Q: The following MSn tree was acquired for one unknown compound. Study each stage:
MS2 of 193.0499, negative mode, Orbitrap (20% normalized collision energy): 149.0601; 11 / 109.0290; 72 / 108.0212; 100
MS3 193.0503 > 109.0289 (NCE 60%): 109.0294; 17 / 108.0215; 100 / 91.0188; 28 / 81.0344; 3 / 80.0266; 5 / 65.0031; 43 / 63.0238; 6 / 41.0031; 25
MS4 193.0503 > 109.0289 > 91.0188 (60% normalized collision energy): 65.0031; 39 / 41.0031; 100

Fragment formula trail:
C10H9O4- -(C4H4O2)-> C6H5O2- -(H2O)-> C6H3O-
{"adduct": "[M-H]-", "formula": "C10H10O4", "smiles": "C(=O)(O)CC1COc2ccccc2O1"}
